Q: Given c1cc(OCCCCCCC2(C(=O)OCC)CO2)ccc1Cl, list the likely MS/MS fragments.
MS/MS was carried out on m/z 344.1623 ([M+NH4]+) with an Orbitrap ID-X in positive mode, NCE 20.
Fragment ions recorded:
strong (>30%): 153.091 [C9H13O2+] 107.085 [C8H11+] 135.080 [C9H11O+] 199.133 [C11H19O3+] 167.026 [C9H8ClO+] 125.096 [C8H13O+]
medium (5-30%): 79.054 [C6H7+] 81.070 [C6H9+] 95.085 [C7H11+]
